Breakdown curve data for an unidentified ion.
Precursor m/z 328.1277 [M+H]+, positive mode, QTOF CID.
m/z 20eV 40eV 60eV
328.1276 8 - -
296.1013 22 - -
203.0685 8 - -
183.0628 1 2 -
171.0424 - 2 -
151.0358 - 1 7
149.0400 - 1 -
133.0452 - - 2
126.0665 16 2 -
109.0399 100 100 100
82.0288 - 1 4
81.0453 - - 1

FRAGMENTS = 296.1013 C14H13F3N3O+, 126.0665 C5H8N3O+, 109.0399 C5H5N2O+
FORMULA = C15H16F3N3O2
SMILES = COCC(NC(=O)c1cnn(C)c1)c1cccc(C(F)(F)F)c1
